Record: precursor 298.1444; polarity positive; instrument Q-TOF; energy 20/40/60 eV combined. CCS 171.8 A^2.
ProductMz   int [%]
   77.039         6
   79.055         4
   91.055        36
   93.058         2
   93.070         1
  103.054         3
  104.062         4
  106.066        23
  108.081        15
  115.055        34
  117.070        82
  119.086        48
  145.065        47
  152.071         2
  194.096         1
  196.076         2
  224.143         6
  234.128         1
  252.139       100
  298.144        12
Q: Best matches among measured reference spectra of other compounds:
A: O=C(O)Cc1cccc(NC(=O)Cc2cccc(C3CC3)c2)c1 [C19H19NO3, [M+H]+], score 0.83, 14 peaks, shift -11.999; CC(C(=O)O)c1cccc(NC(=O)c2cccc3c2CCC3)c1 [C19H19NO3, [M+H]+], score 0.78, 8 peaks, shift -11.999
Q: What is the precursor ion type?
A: [M+H]+
Q: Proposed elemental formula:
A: C18H19NO3
Q: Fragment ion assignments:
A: 252.139 C17H18NO+; 145.065 C10H9O+; 119.086 C9H11+; 117.070 C9H9+; 91.055 C7H7+
Q: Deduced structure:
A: Cc1ccc(C)c(CC(=O)Nc2cccc(CC(=O)O)c2)c1
